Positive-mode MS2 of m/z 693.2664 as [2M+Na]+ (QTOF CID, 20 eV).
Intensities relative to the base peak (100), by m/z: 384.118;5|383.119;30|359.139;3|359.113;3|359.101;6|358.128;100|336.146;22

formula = C18H17N5O2
fragments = 358.128 C18H17N5NaO2+
